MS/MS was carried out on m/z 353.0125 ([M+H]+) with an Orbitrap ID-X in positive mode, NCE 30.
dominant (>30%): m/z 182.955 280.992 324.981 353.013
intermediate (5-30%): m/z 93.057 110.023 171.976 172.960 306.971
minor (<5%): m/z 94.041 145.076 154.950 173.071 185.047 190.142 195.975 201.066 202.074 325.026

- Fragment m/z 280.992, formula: C11H10BrN2O2+
- Neutral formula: C14H13BrN2O4
- What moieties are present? ester; methoxy; benzene ring; aryl bromide
- Any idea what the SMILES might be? CCOC(=O)c1nn(-c2cccc(Br)c2)c(=O)cc1OC
